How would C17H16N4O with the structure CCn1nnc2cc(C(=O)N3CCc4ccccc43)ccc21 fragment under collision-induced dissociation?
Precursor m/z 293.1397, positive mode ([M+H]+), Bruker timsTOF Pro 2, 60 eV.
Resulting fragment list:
**High, 30-100%** 119.049
**Mid, 5-30%** 118.031 [C7H4NO+],90.035 [C6H4N+],118.066 [C8H8N+],91.055 [C7H7+],147.080
**Low, 0-5%** 117.058 [C8H7N+],128.050 [C9H6N+]
